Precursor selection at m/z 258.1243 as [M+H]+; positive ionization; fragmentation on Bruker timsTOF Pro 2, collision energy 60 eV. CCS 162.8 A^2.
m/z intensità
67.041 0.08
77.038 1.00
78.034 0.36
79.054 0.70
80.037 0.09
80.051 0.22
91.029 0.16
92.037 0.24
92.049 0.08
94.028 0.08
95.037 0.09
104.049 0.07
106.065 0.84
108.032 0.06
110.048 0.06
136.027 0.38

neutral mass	257.1164
precursor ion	C14H16N3O2+
formula	C14H15N3O2
rdbe	9
smiles	COc1ncccc1NC(=O)c1cccn1C1CC1
